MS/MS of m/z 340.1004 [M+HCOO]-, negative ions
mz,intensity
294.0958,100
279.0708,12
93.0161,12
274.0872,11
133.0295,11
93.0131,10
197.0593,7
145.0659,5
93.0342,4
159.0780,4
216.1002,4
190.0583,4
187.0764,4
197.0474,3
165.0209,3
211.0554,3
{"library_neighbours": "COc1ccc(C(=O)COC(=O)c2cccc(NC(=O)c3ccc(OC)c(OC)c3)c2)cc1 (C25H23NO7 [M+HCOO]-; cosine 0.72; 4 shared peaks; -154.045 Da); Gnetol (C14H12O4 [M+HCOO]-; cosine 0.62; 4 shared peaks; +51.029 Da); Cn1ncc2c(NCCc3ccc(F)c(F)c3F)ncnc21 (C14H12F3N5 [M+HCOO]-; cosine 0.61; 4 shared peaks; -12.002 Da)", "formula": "C15H15F2NO3", "smiles": "CCc1oc2ccccc2c1C(=O)N1CC(O)(C(F)F)C1", "instrument": "Bruker timsTOF Pro 2", "collision_energy": "20/40/60 eV combined", "ccs": "175.8"}
